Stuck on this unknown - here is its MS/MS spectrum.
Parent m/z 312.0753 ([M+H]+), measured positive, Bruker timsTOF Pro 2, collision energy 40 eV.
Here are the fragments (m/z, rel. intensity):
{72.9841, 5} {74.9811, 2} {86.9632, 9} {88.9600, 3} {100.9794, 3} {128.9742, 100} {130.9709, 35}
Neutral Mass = 311.0673
Precursor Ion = C13H15ClN3O4+
Fragments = 128.9742 C5H2ClO2+, 72.9841 C3H2Cl+
Formula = C13H14ClN3O4
Rdbe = 8
Groups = amide; imide; urea; piperazine; furan; aryl chloride
Smiles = CCN1C(=O)C2CN(C(=O)c3ccoc3Cl)CCN2C1=O
